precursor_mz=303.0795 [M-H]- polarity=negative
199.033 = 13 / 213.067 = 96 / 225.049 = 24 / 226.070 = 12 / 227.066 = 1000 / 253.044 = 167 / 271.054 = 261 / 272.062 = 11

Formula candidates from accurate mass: C16H9FN6 (-1.6 ppm), C14H18ClFO4 (-3.3 ppm), C15H16N2O3S (-4.6 ppm), C13H10F2N6O (-5.4 ppm), C10H22ClO6P (+8.3 ppm); 64 CHNOPSFCl formulas within 10 ppm. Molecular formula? C15H16N2O3S. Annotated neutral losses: CH4O (methanol) to 271.054. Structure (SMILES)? s1cc(-c2ncccc2NC(=O)CCC(=O)OC)cc1C. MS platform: Bruker timsTOF Pro 2. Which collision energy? 20 eV. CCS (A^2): 174.3.
